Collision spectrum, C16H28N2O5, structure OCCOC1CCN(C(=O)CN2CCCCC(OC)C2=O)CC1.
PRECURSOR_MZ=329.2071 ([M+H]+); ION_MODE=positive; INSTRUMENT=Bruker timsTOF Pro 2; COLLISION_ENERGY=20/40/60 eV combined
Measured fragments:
[84.081 | 4 C5H10N+; 96.081 | 9 C6H10N+; 98.097 | 23 C6H12N+; 128.107 | 45 C7H14NO+; 146.118 | 10 C7H16NO2+; 156.102 | 34 C8H14NO2+; 184.097 | 100 C9H14NO3+]
CCS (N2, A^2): 178.4
